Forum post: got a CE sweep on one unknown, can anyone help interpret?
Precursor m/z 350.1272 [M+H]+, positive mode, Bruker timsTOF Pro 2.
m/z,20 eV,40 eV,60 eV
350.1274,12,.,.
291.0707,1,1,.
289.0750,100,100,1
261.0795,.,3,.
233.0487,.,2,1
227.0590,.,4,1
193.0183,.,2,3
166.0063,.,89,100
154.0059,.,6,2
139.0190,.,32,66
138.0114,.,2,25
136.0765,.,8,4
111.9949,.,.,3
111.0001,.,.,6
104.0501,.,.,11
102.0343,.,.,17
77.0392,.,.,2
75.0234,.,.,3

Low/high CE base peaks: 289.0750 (C15H14ClN2O2+) / 166.0063 (C8H5ClNO+).
formula: C17H20ClN3O3
smiles: C1CCc2onc(CNc3ccc(C(=O)NCCO)c(Cl)c3)c2C1
name: 2-chloro-N-(2-hydroxyethyl)-4-{[(4,5,6,7-tetrahydro-1,2-benzoxazol-3-yl)methyl]amino}benzamide
